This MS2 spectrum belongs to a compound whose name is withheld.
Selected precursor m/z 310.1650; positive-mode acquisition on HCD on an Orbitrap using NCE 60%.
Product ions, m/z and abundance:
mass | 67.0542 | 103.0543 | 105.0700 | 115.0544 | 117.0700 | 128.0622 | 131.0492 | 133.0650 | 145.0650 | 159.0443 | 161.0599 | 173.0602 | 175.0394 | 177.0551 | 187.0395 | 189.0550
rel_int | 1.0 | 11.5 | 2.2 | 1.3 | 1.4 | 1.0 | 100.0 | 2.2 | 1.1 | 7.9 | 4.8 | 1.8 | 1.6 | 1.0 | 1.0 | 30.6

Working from [M+NH4]+: M = 310.1650 - 18.0338 = 292.1312 Da.
Against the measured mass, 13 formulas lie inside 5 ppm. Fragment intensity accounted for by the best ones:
C16H20O5 +0.3 ppm, 75%
C14H22F2O2S +1.1 ppm, 19%
C10H21N4O4P +3.9 ppm, 20%
C17H16N4O -4.2 ppm, 71%
C17H21FOS +5.0 ppm, 71%
Discriminating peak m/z 161.0599: C16H20O5 explains as C10H9O2+; C17H16N4O has no candidate.
On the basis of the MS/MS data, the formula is C16H20O5 (+0.3 ppm; 7 rings and double bonds).
The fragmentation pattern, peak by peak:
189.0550 C11H9O3+, loss of C5H15NO2
161.0599 C10H9O2+, loss of C6H15NO3
159.0443 C10H7O2+, loss of C6H17NO3
131.0492 C9H7O+, loss of C7H17NO4
103.0543 C8H7+, loss of C8H17NO5
Q: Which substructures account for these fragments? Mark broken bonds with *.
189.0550 *Cc1c(OC)ccc2ccc(=O)oc12
161.0599 *Cc1c(*)ccc2ccc(=O)oc12
159.0443 *Cc1c(*)ccc2ccc(=O)oc12
Spectrum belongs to 8-(2-hydroxy-3-methoxy-3-methylbutyl)-7-methoxychromen-2-one (C16H20O5); structure given as c1cc2ccc(OC)c(CC(O)C(C)(C)OC)c2oc1=O.
NPClassifier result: Shikimates and Phenylpropanoids; Coumarins; Simple coumarins
Reported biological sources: Murraya paniculata
